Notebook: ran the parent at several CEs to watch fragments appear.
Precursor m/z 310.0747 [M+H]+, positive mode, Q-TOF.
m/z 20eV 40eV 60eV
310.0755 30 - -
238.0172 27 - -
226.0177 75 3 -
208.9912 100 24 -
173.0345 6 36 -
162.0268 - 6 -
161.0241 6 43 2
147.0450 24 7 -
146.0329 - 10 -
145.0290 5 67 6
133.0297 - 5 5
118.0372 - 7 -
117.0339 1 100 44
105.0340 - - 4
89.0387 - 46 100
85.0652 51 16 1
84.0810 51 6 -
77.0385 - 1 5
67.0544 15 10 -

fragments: 238.0172 C10H8NO4S+, 226.0177 C9H8NO4S+, 208.9912 C9H5O4S+, 147.0450 C9H7O2+, 145.0290 C9H5O2+, 117.0339 C8H5O+, 85.0652 C5H9O+, 84.0810 C5H10N+
formula: C14H15NO5S
smiles: O=c1ccc2cc(S(=O)(=O)NCC3CCCO3)ccc2o1
